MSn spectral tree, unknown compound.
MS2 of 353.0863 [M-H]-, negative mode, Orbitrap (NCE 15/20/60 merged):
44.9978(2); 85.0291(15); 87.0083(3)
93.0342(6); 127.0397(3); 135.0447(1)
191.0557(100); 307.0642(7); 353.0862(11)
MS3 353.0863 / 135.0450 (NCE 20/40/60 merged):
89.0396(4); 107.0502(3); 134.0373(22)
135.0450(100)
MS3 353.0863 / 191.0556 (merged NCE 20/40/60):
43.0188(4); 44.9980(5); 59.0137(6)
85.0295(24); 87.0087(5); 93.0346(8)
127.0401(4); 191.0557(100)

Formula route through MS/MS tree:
C16H17O9-, minus C8H10O7 gives C8H7O2-
C16H17O9-, minus C9H6O3 gives C7H11O6-
formula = C16H18O9
class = Alcohols and polyols
smiles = O=C(C=Cc1ccc(O)c(O)c1)OC1CC(O)(C(=O)O)CC(O)C1O
